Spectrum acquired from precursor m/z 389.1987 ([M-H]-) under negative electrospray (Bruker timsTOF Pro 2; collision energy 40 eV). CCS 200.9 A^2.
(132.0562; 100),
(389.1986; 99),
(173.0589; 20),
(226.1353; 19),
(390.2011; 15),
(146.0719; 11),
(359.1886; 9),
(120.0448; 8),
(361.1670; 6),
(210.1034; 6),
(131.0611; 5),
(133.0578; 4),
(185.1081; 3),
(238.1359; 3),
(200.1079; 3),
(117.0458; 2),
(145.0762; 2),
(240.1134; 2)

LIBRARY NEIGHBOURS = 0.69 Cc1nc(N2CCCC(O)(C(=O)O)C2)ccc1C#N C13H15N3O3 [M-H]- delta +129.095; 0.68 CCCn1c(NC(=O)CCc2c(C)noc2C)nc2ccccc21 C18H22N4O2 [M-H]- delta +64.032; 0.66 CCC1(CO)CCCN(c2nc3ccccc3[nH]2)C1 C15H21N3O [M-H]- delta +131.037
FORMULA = C23H26N4O2
NEUTRAL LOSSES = C2H4 (ethylene) to 361.1670; CH2O (formaldehyde) to 359.1886
SMILES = Cc1ccc(C#N)c(NC2CCOC2C2CCN(C(=O)c3ccccc3)CC2)n1
